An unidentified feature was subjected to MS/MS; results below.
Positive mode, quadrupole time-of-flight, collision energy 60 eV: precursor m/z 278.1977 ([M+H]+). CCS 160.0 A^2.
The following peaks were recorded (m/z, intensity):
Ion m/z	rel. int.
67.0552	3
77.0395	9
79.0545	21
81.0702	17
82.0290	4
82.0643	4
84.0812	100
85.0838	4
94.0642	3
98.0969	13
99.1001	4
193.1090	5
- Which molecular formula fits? C14H23N5O
- Which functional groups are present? amide; primary amine; piperidine
- Structure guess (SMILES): CC(N)(C(=O)N1CCCC(Cn2cncn2)C1)C1CC1
